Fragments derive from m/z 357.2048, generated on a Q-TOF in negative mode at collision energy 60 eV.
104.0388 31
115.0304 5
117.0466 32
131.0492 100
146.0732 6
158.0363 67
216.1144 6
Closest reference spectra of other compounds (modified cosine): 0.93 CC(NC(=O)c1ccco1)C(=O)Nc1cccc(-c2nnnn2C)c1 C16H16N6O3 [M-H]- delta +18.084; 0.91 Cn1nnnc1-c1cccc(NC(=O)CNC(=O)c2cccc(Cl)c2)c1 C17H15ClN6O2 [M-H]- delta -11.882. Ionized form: [M-H]-. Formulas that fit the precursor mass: C18H26N6O2 (+1.0 ppm), C13H27ClN10 (+3.4 ppm), C23H28F2O (+3.5 ppm), C26H27F (+6.7 ppm); 41 CHNOPSFCl formulas within 10 ppm. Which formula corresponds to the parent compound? C18H26N6O2. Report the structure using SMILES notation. C(=O)(Nc1cccc(-c2nnnn2C)c1)C(NC(=O)CC(C)C)C(C)C.
